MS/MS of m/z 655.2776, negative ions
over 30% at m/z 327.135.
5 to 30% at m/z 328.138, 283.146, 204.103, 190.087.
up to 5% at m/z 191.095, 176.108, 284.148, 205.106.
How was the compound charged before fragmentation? [2M-H]-. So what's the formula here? C18H20N2O4. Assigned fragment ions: 327.135 C18H19N2O4-, 283.146 C17H19N2O2-, 204.103 C12H14NO2-, 190.087 C11H12NO2-. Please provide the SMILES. CCCC(NC(=O)c1cccc(OCc2cccnc2)c1)C(=O)O. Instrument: Bruker timsTOF Pro 2. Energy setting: 40 eV. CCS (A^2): 252.6.
